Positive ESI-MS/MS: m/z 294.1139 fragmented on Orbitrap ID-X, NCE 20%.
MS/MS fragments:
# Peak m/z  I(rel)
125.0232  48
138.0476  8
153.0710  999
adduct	[M+H]+
neutral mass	293.1063
formula	C15H16FNO4
fragments	153.0710 C9H10FO+, 125.0232 C6H5O3+
smiles	COc1ccc(C(C)NCc2ccc(C(=O)O)o2)cc1F
